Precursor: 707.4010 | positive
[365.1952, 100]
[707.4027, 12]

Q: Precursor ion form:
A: [2M+Na]+
Q: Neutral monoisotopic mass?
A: 342.2056
Q: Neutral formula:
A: C19H26N4O2
Q: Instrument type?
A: Bruker timsTOF Pro 2
Q: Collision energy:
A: 20 eV
Q: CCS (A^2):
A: 267.1
